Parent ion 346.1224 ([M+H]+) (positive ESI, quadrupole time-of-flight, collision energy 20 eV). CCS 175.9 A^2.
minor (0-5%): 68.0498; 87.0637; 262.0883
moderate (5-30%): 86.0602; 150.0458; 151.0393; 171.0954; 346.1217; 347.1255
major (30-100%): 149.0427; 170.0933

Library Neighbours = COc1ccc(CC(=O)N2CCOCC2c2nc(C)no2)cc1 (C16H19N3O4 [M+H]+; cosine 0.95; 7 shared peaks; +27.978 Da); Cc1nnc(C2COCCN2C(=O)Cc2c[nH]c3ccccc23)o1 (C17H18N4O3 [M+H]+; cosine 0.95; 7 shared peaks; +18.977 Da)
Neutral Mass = 345.1147
Candidate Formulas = C17H19N3O3S (+1.2 ppm), C17H17ClFN5 (-1.5 ppm), C20H15F4N (+3.1 ppm), C22H16FNO2 (-4.0 ppm), C13H21ClN5O2P (+8.6 ppm); 72 CHNOPSFCl formulas within 10 ppm
Formula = C17H19N3O3S
Groups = amide, alcohol, thioether, benzene ring, pyrrolidine
Smiles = Cc1noc(C2CC(O)CN2C(=O)C2SCCc3ccccc32)n1
